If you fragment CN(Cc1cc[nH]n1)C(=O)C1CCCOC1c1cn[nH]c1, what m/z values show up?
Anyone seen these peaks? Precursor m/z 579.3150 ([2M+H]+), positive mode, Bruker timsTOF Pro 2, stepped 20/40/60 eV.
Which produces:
• 81.0453 16%
• 111.0441 4%
• 112.0873 28%
• 138.0662 6%
• 151.0504 3%
• 153.1033 4%
• 179.0823 17%
• 290.1615 100%
Ion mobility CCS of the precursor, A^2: 225.1
